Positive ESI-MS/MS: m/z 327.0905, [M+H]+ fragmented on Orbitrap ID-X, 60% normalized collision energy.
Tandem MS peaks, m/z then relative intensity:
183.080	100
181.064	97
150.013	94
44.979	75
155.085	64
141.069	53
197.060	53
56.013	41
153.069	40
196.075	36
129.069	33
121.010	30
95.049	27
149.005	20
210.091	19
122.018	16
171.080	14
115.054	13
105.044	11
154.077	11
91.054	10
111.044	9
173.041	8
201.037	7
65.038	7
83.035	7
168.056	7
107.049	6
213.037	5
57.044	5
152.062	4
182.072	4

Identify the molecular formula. C16H14N4O2S. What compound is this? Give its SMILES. Cn1nnnc1SCC(=O)c1ccc(Oc2ccccc2)cc1. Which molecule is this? 2-[(1-methyl-1H-tetraazol-5-yl)sulfanyl]-1-(4-phenoxyphenyl)ethanone.
